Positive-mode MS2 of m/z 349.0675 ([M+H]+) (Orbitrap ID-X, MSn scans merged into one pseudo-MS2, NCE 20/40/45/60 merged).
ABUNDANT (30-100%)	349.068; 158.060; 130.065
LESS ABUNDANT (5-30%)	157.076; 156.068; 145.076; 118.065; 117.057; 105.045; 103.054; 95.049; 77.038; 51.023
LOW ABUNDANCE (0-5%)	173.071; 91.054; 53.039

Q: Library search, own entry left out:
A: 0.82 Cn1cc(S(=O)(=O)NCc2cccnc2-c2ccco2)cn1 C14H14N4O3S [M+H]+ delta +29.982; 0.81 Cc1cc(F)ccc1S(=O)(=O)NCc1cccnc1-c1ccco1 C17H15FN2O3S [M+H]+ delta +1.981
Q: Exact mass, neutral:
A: 348.0602
Q: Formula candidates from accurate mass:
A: C16H16N2O3S2 (0.0 ppm), C12H13FN2O9 (-0.8 ppm), C8H9F5N6O4 (-0.9 ppm), C13H20ClF3OS2 (+1.7 ppm); 67 CHNOPSFCl formulas within 5 ppm
Q: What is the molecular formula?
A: C16H16N2O3S2
Q: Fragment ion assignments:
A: 158.060 C10H8NO+; 145.076 C9H9N2+; 130.065 C9H8N+
Q: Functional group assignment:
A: sulfonamide; pyridine; furan; thiophene
Q: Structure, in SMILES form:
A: c1ccc(-c2ncccc2CNS(=O)(=O)c2ccc(CC)s2)o1
